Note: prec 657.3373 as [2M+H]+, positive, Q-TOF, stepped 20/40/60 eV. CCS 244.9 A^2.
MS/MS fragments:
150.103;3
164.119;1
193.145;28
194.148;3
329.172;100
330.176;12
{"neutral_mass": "328.1648", "precursor_ion": "C32H41N12O4+", "fragments": "329.172 C16H21N6O2+; 193.145 C10H17N4+", "formula": "C16H20N6O2", "smiles": "CCc1nnc2n1CC(CNCc1nc(-c3ccco3)no1)CC2"}
